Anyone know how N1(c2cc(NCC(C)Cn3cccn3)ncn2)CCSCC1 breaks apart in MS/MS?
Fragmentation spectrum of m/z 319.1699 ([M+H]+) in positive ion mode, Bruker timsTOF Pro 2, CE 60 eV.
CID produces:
No.                 Mass                Relative intensity  Ion
1                   69.045              76                  C3H5N2+
2                   81.045              378                 C4H5N2+
3                   87.027              55                  C4H7S+
4                   93.045              54                  C5H5N2+
5                   99.001              44
6                   121.063             60                  C6H7N3+
7                   123.067             179                 C5H7N4+
8                   123.092             385                 C7H11N2+
9                   135.067             549                 C6H7N4+
10                  149.085             268
11                  152.028             92                  C6H6N3S+
12                  153.029             617
13                  177.114             361                 C9H13N4+
14                  181.055             561                 C7H9N4S+
15                  191.130             57                  C10H15N4+
16                  195.071             81                  C8H11N4S+
17                  197.086             44                  C8H13N4S+
18                  209.086             1000                C9H13N4S+
19                  251.133             149                 C12H19N4S+
CCS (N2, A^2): 178.1
